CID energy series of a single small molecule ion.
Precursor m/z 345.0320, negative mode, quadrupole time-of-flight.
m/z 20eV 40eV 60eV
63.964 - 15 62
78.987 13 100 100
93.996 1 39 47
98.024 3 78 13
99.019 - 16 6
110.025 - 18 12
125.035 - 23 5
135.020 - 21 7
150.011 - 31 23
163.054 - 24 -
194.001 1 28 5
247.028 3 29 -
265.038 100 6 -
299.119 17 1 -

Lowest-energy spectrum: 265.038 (C12H10ClN2O3-) on top. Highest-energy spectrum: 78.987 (CH3O2S-) on top.
Q: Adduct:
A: [M-H]-
Q: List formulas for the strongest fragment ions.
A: 265.038 C12H10ClN2O3-; 247.028 C12H8ClN2O2-; 194.001 C9H5ClNO2-; 150.011 C8H5ClN-; 125.035 C5H5N2O2-; 110.025 C5H4NO2-; 99.019 C3H3N2O2-; 98.024 C4H4NO2-
Q: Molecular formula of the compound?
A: C13H15ClN2O5S
Q: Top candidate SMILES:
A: O=S1(=O)CC(O)C(NC(=O)CNC(=O)c2ccccc2Cl)C1
